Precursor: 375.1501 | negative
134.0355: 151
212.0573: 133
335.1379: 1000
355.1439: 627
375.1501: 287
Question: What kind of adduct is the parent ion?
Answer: [M-H]-
Question: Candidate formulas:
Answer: C16H18F2N8O (+0.6 ppm), C13H27F3N4OS2 (-1.2 ppm), C16H26FN2O5P (+2.8 ppm), C14H28F3N2O2PS (+3.3 ppm), C15H22F2N4O5 (+4.1 ppm); 50 CHNOPSFCl formulas within 5 ppm
Question: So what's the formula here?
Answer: C16H18F2N8O
Question: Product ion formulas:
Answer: 355.1439 C16H16FN8O-; 335.1379 C16H15N8O-; 212.0573 C10H6N5O-; 134.0355 C6H4N3O-
Question: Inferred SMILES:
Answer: O=C(Nc1cnn(Cc2nnc3n2CCCC3)c1)c1ccnn1CC(F)F
Question: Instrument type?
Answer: Orbitrap ID-X
Question: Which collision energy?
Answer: 15% (normalized)
